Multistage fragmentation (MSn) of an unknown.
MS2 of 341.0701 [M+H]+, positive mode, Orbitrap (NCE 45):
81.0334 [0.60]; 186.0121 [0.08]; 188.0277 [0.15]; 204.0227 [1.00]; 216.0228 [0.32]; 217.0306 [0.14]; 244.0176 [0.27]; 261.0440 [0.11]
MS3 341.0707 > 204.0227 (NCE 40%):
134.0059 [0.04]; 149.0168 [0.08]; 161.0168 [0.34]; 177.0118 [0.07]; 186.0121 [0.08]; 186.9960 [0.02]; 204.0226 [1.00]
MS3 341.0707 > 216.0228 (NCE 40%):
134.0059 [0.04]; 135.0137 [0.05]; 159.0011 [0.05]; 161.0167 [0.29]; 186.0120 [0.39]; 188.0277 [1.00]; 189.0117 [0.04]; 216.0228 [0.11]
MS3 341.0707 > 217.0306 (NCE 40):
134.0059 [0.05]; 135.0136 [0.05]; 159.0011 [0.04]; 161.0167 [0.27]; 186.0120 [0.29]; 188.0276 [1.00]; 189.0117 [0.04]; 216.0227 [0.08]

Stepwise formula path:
C16H13N4O3S+ -(C7H7NO2)-> C9H6N3OS+
C16H13N4O3S+ -(C6H7NO2)-> C10H6N3OS+
FORMULA	C16H12N4O3S
SMILES	O=C(Cn1cnc2c(sc3ncccc32)c1=O)NCc1ccco1
